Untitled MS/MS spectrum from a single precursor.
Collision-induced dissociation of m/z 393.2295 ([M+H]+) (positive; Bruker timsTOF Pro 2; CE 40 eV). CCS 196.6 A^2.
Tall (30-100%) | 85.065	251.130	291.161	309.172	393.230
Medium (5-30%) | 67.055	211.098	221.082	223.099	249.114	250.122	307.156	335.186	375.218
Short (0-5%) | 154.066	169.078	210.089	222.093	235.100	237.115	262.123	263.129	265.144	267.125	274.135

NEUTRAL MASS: 392.2212
FORMULA: C23H28N4O2
RDBE: 12
SMILES: CC1CN(c2nnc(-c3cccc4ccccc34)n2CC2CCCO2)CC(C)O1
